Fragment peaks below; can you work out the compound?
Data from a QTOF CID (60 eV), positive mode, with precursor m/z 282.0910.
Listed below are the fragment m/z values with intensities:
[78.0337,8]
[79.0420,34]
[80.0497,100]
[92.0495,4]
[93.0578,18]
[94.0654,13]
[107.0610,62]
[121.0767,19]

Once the [M+H]+ adduct is accounted for, M = 282.0910 - 1.0073 = 281.0837 Da.
Mass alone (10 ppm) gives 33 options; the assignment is C12H15N3O3S, error +1.1 ppm, RDBE 7.
With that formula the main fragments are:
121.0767 C7H9N2+, loss of C5H7NO3S
107.0610 C6H7N2+, loss of C6H9NO3S
94.0654 C6H8N+, loss of C6H8N2O3S
93.0578 C6H7N+, loss of C6H9N2O3S
92.0495 C6H6N+, loss of C6H10N2O3S
80.0497 C5H6N+, loss of C7H10N2O3S
79.0420 C5H5N+, loss of C7H11N2O3S
78.0337 C5H4N+, loss of C7H12N2O3S
Substructure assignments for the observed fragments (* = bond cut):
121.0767 *N(C)Cc1ccncc1
107.0610 *N(*)Cc1ccncc1
94.0654 *Cc1ccncc1
93.0578 *Cc1ccncc1
The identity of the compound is Cc1noc(C)c1S(=O)(=O)N(C)Cc1ccncc1, formula C12H15N3O3S.
